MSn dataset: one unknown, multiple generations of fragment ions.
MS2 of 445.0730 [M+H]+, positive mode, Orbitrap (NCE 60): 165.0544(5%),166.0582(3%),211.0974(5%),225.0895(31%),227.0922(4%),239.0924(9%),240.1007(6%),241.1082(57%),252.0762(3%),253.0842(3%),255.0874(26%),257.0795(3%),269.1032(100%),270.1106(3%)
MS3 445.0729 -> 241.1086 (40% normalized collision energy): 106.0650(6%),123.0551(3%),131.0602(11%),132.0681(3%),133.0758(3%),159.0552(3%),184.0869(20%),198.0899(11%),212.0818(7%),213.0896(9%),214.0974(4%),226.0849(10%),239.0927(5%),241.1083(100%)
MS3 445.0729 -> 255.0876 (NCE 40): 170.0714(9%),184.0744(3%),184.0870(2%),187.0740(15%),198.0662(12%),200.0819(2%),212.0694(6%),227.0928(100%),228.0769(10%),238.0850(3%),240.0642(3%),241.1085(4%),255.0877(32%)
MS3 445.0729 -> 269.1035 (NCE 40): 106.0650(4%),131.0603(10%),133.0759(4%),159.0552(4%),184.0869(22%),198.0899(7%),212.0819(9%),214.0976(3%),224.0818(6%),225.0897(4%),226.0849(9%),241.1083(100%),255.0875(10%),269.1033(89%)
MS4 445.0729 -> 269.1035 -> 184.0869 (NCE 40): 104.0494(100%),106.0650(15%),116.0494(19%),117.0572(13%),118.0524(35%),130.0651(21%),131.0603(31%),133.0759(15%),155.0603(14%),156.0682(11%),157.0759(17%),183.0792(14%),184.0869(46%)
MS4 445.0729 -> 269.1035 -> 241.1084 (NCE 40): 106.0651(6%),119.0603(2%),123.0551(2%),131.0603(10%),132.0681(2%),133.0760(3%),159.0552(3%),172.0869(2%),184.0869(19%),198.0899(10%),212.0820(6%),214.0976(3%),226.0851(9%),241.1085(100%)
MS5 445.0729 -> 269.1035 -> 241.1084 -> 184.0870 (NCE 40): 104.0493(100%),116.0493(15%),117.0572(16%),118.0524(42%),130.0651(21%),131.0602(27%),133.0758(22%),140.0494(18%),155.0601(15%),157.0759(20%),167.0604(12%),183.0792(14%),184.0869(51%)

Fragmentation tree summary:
C20H18ClN4O4S+ -(C7H5ClO3S)-> C13H13N4O+
C20H18ClN4O4S+ -(C7H7ClO2S)-> C13H11N4O2+
C20H18ClN4O4S+ -(C6H5ClO2S)-> C14H13N4O2+ -(CO)-> C13H13N4O+
Formula	C20H17ClN4O4S
Smiles	COc1ccc2nc(-c3ccc(OC)c(NS(=O)(=O)c4ccccc4Cl)c3)cn2n1
